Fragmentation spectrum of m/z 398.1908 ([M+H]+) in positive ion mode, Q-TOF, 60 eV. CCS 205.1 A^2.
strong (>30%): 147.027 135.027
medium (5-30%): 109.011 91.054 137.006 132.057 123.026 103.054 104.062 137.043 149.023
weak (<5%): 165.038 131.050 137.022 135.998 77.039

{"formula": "C22H27N3O2S", "smiles": "CCSc1ccccc1C(=O)N1CCN(CC(=O)NCc2ccccc2)CC1"}
